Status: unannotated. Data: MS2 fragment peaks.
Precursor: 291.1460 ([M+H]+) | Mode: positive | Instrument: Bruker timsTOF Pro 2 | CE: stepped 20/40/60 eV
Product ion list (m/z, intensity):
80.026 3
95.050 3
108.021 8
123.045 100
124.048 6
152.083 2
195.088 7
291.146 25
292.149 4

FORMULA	C14H18N4O3
GROUPS	amide; aniline nitrogen; piperidine; furan
SMILES	CCc1occc1C(=O)N1CCCC(c2nnc(N)o2)C1
